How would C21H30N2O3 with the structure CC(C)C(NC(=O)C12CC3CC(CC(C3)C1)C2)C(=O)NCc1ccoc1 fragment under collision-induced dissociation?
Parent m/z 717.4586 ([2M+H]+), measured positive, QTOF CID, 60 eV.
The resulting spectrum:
m_z:135.118; intensity:637; ann:C10H15+
m_z:163.112; intensity:145; ann:C11H15O+
m_z:234.186; intensity:1000; ann:C15H24NO+
m_z:262.180; intensity:838; ann:C16H24NO2+
